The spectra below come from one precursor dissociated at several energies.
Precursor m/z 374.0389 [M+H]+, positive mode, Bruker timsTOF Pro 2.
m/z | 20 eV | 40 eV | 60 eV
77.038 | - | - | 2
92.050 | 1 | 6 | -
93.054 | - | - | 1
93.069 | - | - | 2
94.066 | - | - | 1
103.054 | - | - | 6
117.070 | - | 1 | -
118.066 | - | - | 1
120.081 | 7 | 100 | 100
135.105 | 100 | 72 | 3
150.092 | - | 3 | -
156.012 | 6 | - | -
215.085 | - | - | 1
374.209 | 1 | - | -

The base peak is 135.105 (C9H13N+) when the collision energy is low and 120.081 (C8H10N+) when it is high.
1. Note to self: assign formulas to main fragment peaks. 135.105 C9H13N+; 120.081 C8H10N+
2. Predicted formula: C16H17Cl2NO3S
3. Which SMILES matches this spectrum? COc1c(S(=O)(=O)Nc2ccccc2C(C)C)ccc(Cl)c1Cl
